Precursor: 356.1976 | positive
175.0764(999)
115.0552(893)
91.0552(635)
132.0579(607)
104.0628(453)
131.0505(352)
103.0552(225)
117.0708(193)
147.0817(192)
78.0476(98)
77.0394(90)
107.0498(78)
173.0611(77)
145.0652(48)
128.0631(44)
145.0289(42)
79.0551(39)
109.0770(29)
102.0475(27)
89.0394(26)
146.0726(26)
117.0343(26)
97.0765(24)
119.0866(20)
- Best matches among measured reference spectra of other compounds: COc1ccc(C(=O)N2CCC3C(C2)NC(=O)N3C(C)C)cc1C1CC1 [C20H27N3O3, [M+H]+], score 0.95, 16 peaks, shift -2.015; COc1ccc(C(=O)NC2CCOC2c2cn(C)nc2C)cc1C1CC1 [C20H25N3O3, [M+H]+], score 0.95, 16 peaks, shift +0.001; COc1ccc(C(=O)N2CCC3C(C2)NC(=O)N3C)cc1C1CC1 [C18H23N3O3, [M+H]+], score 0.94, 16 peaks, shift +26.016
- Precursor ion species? [M+H]+
- Formula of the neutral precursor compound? C20H25N3O3
- Determine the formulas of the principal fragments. 175.0764 C11H11O2+, 115.0552 C9H7+, 91.0552 C7H7+
- Structural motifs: amide; methoxy; benzene ring; pyrazole
- Can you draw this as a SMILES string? C1CC1c1cc(C(=O)NC2CCOC2c2cnn(C)c2C)ccc1OC
- Instrument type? Bruker timsTOF Pro 2
- Collision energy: 60 eV
- Collision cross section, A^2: 197.1
